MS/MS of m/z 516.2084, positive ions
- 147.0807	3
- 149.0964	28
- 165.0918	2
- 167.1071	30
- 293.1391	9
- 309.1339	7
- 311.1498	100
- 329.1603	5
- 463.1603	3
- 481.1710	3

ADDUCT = [M+NH4]+
NEUTRAL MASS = 498.1737
FORMULA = C23H30O12
PRECURSOR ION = C23H34NO12+
CLASS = Phenylpropanoids and polyketides > Tannins > Hydrolyzable tannins
GROUPS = carboxylic acid, ester, phenol, alcohol, glycoside, benzene ring
NAME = cypellocarpin A
SMILES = CC(C)(O)C1CC=C(C(=O)OCC2OC(Oc3cc(C(=O)O)cc(O)c3O)C(O)C(O)C2O)CC1
INSTRUMENT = Orbitrap ID-X
COLLISION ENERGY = NCE 15
